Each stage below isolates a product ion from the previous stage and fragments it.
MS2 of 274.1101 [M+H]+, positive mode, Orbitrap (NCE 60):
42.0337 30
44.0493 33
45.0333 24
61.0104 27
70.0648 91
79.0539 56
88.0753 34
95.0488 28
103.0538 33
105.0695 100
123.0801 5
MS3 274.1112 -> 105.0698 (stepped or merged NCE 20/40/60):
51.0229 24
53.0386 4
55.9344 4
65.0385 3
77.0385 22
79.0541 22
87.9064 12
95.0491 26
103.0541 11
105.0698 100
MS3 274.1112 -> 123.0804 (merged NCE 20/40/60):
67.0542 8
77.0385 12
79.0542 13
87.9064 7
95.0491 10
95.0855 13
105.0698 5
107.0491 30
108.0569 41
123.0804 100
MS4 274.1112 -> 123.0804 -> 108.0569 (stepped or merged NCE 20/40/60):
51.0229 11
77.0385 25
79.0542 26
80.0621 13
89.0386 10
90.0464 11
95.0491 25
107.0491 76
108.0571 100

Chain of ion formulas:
C12H20NO4S+ -(C4H11NO4S)-> C8H9+
FORMULA	C12H19NO4S
SMILES	C(CO)N(CCO)S(=O)(=O)c1ccc(C)cc1C
